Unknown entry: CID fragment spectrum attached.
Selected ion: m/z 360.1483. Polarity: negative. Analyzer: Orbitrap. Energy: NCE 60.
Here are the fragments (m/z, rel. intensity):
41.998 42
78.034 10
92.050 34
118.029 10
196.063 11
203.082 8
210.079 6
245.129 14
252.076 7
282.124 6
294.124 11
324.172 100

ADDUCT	[M+Cl]-
NEUTRAL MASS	325.1790
PRECURSOR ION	C19H23ClN3O2-
FRAGMENTS	324.172 C19H22N3O2-, 92.050 C6H6N-, 41.998 CNO-
DIAGNOSTIC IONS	41.998 = cyanate
FORMULA	C19H23N3O2
GROUPS	amide; benzene ring; pyridine
SMILES	CCCN(CCC)C(=O)c1ccc(NC(=O)c2ccncc2)cc1
